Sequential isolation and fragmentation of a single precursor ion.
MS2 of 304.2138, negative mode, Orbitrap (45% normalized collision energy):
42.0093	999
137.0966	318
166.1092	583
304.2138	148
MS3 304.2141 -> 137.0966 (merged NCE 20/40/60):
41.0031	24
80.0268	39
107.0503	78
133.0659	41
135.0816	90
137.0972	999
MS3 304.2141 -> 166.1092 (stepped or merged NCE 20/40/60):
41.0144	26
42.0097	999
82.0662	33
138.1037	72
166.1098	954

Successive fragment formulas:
C16H26N5O- -(C7H13N5)-> C9H13O-
C16H26N5O- -(C9H14O)-> C7H12N5-
Q: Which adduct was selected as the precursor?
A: [M-H]-
Q: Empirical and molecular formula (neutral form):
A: C16H27N5O
Q: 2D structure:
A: CC1CCCCC1CC(=O)N1CCCC(Cc2nn[nH]n2)C1
